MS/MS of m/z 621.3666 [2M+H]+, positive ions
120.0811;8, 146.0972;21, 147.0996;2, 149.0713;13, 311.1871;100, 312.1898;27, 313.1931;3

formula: C18H22N4O
smiles: O=C(c1[nH]nc2c1CCCC2)N1CCCC(c2ccncc2)C1
instrument: Bruker timsTOF Pro 2
collision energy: 20/40/60 eV combined
ccs: 242.2
